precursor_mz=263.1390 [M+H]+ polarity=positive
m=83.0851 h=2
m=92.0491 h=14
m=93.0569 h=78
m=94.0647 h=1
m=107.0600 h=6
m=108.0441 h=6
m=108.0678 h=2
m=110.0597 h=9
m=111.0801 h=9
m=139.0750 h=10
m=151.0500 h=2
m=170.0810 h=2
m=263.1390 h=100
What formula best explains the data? C14H18N2O3. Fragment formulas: 139.0750 C8H11O2+; 111.0801 C7H11O+; 110.0597 C6H8NO+; 93.0569 C6H7N+; 92.0491 C6H6N+. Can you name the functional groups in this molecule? amide; pyridine. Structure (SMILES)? C1CC2OCCC2(C(=O)NOCc2cccnc2)C1. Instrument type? Orbitrap ID-X. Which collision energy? NCE 20.
